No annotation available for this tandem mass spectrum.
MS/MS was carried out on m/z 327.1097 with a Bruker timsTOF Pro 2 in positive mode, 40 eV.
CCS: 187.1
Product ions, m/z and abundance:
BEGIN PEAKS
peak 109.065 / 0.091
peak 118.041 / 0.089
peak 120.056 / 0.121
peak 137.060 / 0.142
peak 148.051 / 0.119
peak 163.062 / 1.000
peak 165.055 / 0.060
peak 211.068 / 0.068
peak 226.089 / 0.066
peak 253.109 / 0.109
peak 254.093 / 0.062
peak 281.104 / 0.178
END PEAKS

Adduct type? [M+H]+
Determine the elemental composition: C16H14N4O4
Which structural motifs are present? carboxylic acid, amide, methoxy, benzene ring, pyridine
Resolved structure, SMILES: COc1ccc(C(NC(=O)c2ccc3nncn3c2)C(=O)O)cc1
